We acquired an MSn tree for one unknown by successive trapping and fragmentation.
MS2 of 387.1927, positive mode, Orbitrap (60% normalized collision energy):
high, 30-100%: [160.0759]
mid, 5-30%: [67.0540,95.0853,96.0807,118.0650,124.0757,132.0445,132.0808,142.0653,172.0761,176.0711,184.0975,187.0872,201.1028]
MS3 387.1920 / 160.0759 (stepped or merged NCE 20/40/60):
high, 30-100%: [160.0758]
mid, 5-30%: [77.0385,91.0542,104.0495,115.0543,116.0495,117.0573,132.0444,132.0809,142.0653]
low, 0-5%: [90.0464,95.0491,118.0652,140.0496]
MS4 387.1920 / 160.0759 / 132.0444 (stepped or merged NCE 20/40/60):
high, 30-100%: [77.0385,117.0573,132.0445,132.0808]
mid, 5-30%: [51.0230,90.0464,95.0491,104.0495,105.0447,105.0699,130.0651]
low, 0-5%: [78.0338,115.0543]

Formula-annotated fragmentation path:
C21H27N2O5+, minus C11H17NO4 gives C10H10NO+, minus C2H4 gives C8H6NO+
ADDUCT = [M+NH4]+
FORMULA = C21H23NO5
CLASS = Benzazepines
NP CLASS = Alkaloids > Tyrosine alkaloids > Isoquinoline alkaloids
SMILES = COc1cc2c(cc1O)C1(OC)Cc3ccc4c(c3C1N(C)CC2)OCO4
NAME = Fumaritridine
REPORTED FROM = Fumaria rostellata
